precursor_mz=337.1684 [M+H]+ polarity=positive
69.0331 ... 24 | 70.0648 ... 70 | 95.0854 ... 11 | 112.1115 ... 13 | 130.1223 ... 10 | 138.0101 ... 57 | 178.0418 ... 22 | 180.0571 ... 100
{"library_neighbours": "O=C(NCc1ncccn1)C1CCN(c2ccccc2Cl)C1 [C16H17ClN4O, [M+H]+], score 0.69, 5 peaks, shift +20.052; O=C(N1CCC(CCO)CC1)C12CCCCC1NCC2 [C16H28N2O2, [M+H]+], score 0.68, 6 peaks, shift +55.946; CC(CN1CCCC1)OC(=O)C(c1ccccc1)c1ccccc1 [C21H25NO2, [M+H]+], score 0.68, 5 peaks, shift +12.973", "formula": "C18H25ClN2O2", "fragments": "180.0571 C10H11ClN+; 178.0418 C10H9ClN+; 138.0101 C7H5ClN+; 70.0648 C4H8N+; 69.0331 C4H5O+", "diagnostic_ions": "70.0648 = pyrrolinium (proline/pyrrolidine immonium)", "smiles": "CC(O)CC1CCCN1C(=O)C1CCN(c2ccccc2Cl)C1", "name": "1-{1-[1-(2-chlorophenyl)pyrrolidine-3-carbonyl]pyrrolidin-2-yl}propan-2-ol", "instrument": "Orbitrap ID-X", "collision_energy": "NCE 60%"}
